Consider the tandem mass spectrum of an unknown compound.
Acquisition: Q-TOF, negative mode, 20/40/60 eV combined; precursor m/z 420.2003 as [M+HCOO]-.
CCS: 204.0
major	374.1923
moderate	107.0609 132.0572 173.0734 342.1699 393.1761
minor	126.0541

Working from [M+HCOO]-: M = 420.2003 - 44.9982 = 375.2021 Da.
formula_candidates=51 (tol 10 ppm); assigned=C17H25N7O3; error=+0.6 ppm; rdbe=9
With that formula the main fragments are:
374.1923 C17H24N7O3-, loss of formic acid from the adduct (CH2O2)
342.1699 C16H20N7O2-, loss of C2H6O3
173.0734 C10H9N2O-, loss of C8H17N5O4
132.0572 C7H6N3-, loss of C11H20N4O5
107.0609 C6H7N2-, loss of C12H19N5O5
Compound: C(Cn1cc(C(=O)NCC2CC(OC)CN2c2cc(C)ncn2)nn1)OC; Formula: C17H25N7O3
